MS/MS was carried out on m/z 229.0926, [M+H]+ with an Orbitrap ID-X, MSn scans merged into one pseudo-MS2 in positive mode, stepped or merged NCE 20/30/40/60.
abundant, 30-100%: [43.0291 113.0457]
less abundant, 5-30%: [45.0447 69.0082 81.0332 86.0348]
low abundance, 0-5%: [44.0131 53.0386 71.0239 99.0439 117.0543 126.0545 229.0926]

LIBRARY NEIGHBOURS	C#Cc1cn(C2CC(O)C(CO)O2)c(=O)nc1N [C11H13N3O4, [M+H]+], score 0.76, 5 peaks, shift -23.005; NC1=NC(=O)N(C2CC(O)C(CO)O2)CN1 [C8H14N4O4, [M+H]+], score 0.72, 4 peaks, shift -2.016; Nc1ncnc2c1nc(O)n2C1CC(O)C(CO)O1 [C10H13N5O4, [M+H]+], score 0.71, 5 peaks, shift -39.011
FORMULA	C8H12N4O4
FRAGMENTS	113.0457 C3H5N4O+, 81.0332 C5H5O+
CLASS	Organoheterocyclic compounds > Triazines > Triazinones
GROUPS	alcohol
SMILES	Nc1ncn(C2CC(O)C(CO)O2)c(=O)n1
NAME	Decitabine
